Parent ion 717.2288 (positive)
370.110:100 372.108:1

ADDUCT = [2M+Na]+
FORMULA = C18H21NO4S
INSTRUMENT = Bruker timsTOF Pro 2
COLLISION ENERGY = stepped 20/40/60 eV
CCS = 253.8
